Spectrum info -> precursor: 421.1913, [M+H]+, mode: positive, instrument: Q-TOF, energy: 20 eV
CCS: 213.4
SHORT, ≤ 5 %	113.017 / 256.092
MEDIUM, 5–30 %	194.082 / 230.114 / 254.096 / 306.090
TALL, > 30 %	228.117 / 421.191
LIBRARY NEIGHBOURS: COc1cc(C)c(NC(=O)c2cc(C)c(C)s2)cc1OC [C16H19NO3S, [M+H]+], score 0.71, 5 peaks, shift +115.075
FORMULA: C20H28N4O4S
FRAGMENTS: 306.090 C14H16N3O3S+, 254.096 C11H16N3O2S+, 228.117 C10H18N3OS+
SMILES: C1C(C)OC(C)CN1Cc1csc(NC(=O)c2[nH]c(CC)c(C(=O)OC)c2C)n1
